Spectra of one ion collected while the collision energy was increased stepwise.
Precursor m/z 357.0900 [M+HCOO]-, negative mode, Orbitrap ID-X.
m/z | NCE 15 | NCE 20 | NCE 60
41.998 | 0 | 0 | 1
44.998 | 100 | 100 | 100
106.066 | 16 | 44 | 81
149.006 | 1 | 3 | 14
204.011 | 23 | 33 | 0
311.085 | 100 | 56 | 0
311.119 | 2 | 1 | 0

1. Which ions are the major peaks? 311.085 C17H15N2O2S-; 204.011 C10H6NO2S-; 149.006 C8H5OS-; 106.066 C7H8N-
2. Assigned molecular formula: C17H16N2O2S
3. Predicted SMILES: c1(CNC(=O)Nc2ccccc2C)cc(-c2ccoc2)cs1
